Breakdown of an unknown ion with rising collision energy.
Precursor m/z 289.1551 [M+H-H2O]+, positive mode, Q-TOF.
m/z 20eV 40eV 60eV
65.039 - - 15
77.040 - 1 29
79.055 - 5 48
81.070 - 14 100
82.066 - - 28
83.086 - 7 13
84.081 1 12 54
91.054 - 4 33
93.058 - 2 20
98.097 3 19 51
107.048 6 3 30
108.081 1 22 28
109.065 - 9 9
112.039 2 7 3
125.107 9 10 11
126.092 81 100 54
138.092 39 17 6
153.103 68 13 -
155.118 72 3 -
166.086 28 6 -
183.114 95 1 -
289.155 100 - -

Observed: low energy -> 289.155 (C16H21N2O3+) base peak; high energy -> 81.070 (C6H9+) base peak.
Fragments	183.114 C9H15N2O2+; 166.086 C9H12NO2+; 155.118 C8H15N2O+; 153.103 C8H13N2O+; 138.092 C8H12NO+; 126.092 C7H12NO+; 125.107 C7H13N2+; 108.081 C7H10N+
Formula	C16H22N2O4
Smiles	CC1(C)NC(=O)CCC1NC(=O)COc1ccc(CO)cc1
